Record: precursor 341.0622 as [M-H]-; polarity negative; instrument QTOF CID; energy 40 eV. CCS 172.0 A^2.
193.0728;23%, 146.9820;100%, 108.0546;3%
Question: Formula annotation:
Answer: C14H13ClF2N4O2
Question: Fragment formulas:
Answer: 193.0728 C8H9N4O2-; 146.9820 C6H2ClF2-
Question: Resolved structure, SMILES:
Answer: O=C(NCC1CCOC1c1ncn[nH]1)c1c(F)ccc(F)c1Cl
